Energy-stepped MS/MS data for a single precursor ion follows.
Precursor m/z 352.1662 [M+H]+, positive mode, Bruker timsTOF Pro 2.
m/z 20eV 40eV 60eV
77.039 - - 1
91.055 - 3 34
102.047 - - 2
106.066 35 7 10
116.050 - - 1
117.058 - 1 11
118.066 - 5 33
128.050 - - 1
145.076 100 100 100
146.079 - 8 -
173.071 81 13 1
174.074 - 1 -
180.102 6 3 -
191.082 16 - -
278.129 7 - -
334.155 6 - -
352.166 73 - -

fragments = 173.071 C10H9N2O+; 145.076 C9H9N2+; 118.066 C8H8N+; 117.058 C8H7N+; 106.066 C7H8N+; 91.055 C7H7+
formula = C20H21N3O3
smiles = CC(Cc1ccc(NC(=O)Cc2nn(C)c3ccccc23)cc1)C(=O)O
